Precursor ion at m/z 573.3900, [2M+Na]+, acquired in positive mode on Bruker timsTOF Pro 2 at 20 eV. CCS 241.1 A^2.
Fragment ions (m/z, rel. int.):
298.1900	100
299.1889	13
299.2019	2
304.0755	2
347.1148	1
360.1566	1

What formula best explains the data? C16H25N3O. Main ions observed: 298.1900 C16H25N3NaO+.
